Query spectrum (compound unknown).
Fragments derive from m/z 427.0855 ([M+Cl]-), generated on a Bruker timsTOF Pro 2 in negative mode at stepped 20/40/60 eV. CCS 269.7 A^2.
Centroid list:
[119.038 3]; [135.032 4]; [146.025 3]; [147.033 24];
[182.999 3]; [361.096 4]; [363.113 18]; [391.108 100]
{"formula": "C17H20N4O5S", "smiles": "CCn1cc(C2CN(S(=O)(=O)c3ccc4c(c3)NC(=O)CO4)CCO2)cn1"}
